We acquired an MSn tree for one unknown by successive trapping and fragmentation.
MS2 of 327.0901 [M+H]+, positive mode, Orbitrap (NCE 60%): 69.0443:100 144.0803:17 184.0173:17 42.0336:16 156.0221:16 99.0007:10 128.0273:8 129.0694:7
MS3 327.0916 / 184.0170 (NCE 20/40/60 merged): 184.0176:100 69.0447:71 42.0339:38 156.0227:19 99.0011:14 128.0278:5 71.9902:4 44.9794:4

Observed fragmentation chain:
C16H15N4O2S+, minus C10H9N gives C6H6N3O2S+
Formula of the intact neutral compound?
C16H14N4O2S
Inferred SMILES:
[nH]1nc(C)c(=O)nc1SCC(=O)Nc1ccc2ccccc2c1
